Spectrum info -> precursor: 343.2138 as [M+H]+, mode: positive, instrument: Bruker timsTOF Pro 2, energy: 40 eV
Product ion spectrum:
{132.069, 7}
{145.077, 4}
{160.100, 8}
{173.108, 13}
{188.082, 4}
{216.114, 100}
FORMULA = C19H26N4O2
SMILES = C1CC2(CCN(C(=O)NCCc3nc4ccccc4n3CC)CC2)O1
